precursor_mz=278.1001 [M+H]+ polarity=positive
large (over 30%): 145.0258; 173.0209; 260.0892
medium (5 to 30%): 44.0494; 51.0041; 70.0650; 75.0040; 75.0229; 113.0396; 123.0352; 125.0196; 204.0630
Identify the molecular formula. C12H14F3NO3. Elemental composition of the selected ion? C12H15F3NO3+. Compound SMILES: CN(CC(O)CO)C(=O)c1ccc(C(F)F)c(F)c1. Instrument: Orbitrap ID-X, MSn scans merged into one pseudo-MS2. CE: merged NCE 20/30/40/60.
